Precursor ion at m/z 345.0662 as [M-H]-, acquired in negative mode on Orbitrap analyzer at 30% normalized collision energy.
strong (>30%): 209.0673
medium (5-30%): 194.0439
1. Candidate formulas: C15H14N4O4S (-0.3 ppm), C10H17F3N4O2S2 (-3.0 ppm), C9H17Cl2FN6O3 (+3.3 ppm), C17H15ClN2O4 (+4.2 ppm), C9H16ClF5N2O4 (+4.6 ppm); 58 CHNOPSFCl formulas within 5 ppm
2. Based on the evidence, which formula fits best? C15H14N4O4S
3. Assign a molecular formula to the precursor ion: C15H13N4O4S-
4. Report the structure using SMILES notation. Cn1c(=O)c2nc(Sc3ccccc3C(=O)O)n(C)c2n(C)c1=O
5. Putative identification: 2-[(1,3,9-trimethyl-2,6-dioxo-2,3,6,9-tetrahydro-1H-purin-8-yl)sulfanyl]benzoic acid
